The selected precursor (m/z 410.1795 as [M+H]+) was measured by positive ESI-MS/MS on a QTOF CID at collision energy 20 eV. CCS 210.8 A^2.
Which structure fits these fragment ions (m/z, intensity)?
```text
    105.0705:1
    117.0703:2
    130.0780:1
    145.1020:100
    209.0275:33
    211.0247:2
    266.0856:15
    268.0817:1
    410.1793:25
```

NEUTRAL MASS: 409.1712
FORMULA: C24H27NO3S
RDBE: 12
SMILES: Cc1ccccc1C1CC(N(C(=O)c2ccc(S(=O)(=O)C3CC3)cc2)C2CC2)C1
NAME: 4-(cyclopropanesulfonyl)-N-cyclopropyl-N-[3-(2-methylphenyl)cyclobutyl]benzamide
